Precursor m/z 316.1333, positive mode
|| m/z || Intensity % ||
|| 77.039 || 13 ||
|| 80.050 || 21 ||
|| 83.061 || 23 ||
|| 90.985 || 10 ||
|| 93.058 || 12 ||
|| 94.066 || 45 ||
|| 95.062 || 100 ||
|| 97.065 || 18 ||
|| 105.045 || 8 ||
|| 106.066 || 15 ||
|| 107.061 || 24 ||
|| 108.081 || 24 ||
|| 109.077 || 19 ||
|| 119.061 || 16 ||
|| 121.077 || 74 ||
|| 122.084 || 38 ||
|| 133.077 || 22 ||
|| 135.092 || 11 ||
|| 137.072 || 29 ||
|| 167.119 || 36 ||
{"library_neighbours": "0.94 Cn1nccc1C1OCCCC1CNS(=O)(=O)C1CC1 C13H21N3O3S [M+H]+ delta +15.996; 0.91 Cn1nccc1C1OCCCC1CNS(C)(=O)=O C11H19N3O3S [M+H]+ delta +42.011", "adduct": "[M+H]+", "formula": "C13H21N3O4S", "smiles": "Cn1nccc1C1OCCCC1CNS(=O)(=O)C1COC1", "instrument": "Bruker timsTOF Pro 2", "collision_energy": "60 eV"}
